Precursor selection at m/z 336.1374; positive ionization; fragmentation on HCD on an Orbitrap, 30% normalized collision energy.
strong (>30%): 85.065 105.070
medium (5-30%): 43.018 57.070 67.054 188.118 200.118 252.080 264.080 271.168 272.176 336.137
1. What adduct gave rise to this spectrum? [M+H]+
2. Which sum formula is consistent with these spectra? C16H21N3O3S
3. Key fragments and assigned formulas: 252.080 C11H14N3O2S+, 105.070 C8H9+, 85.065 C5H9O+
4. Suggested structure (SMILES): Cc1cccc(CS(=O)(=O)Nc2cnn(C3CCOCC3)c2)c1
